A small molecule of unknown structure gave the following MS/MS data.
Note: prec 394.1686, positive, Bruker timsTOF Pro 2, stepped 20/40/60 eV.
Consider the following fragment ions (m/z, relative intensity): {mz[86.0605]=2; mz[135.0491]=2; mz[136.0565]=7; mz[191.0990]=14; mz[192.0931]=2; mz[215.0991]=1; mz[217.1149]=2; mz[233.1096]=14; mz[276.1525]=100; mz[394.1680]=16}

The [M+H]+ assignment implies a neutral mass of 394.1686 - 1.0073 = 393.1613 Da.
Of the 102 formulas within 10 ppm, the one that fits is C21H20FN5O2 (+3.1 ppm, RDBE 14).
Subformula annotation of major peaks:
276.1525 C15H19FN3O+, loss of C6H2N2O
233.1096 C13H14FN2O+, loss of C8H7N3O
191.0990 C11H12FN2+, loss of C10H9N3O2
Candidate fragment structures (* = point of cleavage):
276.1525 *N1CCOCC1c1c(C)nn(-c2ccccc2F)c1C
233.1096 *OCC(*)c1c(C)nn(-c2ccccc2F)c1C
191.0990 *c1c(C)nn(-c2ccccc2F)c1C
Annotation: Cc1nn(-c2ccccc2F)c(C)c1C1COCCN1C(=O)c1ccc(C#N)[nH]1, C21H20FN5O2
